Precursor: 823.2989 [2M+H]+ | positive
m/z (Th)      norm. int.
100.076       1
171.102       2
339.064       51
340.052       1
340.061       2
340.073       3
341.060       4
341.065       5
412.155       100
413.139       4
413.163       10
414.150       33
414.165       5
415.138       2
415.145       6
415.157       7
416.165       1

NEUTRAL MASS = 411.1462
FORMULA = C21H22ClN5O2
FRAGMENTS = 339.064 C17H12ClN4O2+
SMILES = C(C)N(CC)C(=O)c1ccc(NC(=O)c2cncc(-c3cnn(C)c3)c2)cc1Cl
INSTRUMENT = Bruker timsTOF Pro 2
COLLISION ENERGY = 40 eV
CCS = 279.6
